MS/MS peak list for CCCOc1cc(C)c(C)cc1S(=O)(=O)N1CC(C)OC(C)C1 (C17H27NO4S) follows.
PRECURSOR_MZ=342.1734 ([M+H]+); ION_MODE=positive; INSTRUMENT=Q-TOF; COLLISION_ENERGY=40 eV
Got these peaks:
# Large (30-100%)
141.0377 [C7H9OS+]	169.0327 [C8H9O2S+]
# Medium (5-30%)
91.0547 [C7H7+]	98.0969 [C6H12N+]	116.1075 [C6H14NO+]	125.0425 [C7H9S+]	137.0604	153.0377 [C8H9OS+]
Collision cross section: 178.7
